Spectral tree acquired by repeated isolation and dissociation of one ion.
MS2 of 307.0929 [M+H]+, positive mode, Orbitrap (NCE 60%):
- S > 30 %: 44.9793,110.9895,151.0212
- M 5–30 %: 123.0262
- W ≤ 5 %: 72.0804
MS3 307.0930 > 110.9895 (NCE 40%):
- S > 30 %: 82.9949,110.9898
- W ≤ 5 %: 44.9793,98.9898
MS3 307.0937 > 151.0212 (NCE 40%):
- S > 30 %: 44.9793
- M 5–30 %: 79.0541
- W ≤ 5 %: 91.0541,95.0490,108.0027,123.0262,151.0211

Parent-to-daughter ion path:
C15H19N2OS2+ -(C7H12N2S)-> C8H7OS+
1. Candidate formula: C15H18N2OS2
2. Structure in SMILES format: CSc1ccccc1C(=O)Nc1nc(C(C)(C)C)cs1
